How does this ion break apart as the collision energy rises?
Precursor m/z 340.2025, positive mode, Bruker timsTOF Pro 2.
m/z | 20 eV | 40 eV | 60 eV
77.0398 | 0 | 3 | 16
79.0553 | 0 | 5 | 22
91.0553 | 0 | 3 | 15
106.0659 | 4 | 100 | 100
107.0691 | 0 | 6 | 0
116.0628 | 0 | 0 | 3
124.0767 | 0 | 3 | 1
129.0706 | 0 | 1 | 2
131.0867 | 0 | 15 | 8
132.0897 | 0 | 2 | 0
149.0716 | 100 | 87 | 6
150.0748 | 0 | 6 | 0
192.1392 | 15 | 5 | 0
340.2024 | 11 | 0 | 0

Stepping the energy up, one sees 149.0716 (C8H9N2O+) lose its lead to 106.0659 (C7H8N+).
Ionized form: [M+H]+
Label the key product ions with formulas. 192.1392 C12H18NO+; 149.0716 C8H9N2O+; 131.0867 C10H11+; 106.0659 C7H8N+; 91.0553 C7H7+; 79.0553 C6H7+; 77.0398 C6H5+
Give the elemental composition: C20H25N3O2
Candidate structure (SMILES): Cc1cccc(CNC(=O)N2CCOC(CCc3ccccc3)C2)n1
